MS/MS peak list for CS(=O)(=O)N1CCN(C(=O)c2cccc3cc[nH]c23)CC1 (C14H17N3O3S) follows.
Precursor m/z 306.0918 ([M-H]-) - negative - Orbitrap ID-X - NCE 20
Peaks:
(228.1135, 100) (306.0911, 65) (185.0714, 30) (93.9963, 6)
(78.9854, 3)
